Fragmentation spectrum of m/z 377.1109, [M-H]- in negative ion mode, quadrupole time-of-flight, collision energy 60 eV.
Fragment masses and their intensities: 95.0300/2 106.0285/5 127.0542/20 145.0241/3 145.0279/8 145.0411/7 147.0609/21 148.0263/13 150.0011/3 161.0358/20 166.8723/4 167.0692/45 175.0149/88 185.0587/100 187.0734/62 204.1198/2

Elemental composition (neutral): C19H17F3N2O3. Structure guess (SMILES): Cn1c(=O)oc2cc(NC(=O)C(C)(C)c3cccc(C(F)(F)F)c3)ccc21.
